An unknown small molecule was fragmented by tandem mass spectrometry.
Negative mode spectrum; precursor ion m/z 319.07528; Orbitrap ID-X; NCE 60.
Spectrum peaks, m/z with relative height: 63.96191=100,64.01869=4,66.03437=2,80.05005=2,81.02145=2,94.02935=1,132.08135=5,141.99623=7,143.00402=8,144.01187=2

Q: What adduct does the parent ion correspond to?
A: [M-H]-
Q: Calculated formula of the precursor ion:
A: C15H15N2O4S-
Q: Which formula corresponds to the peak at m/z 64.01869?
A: C4H2N-
Q: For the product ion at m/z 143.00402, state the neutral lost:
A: C10H10NO2
Q: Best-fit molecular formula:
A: C15H16N2O4S
Q: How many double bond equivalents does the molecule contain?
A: 9
Q: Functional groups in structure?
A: carboxylic acid, aniline nitrogen, sulfonamide, benzene ring
Q: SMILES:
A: Cn1cc(S(=O)(=O)N2CCCc3ccccc32)cc1C(=O)O
